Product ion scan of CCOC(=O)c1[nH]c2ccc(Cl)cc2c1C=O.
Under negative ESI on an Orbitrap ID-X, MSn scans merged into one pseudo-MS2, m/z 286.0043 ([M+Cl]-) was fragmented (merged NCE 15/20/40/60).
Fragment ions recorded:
142.0298;413
178.0063;999
221.9962;26
250.0275;708
